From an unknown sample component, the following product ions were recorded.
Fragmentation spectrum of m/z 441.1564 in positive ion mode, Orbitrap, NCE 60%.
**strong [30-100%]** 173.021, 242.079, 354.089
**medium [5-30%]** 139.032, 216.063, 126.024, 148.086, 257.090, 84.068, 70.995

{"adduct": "[M+H]+", "precursor_ion": "C20H24F3N4O2S+", "neutral_losses": "C4H9NO (morpholine) to 354.089", "formula": "C20H23F3N4O2S", "smiles": "O=C(c1cccc(C(F)(F)F)c1)N1CCN(c2nc(CN3CCOCC3)cs2)CC1", "name": "4-[(2-{4-[3-(TRIFLUOROMETHYL)BENZOYL]PIPERAZIN-1-YL}-1,3-THIAZOL-4-YL)METHYL]MORPHOLINE"}
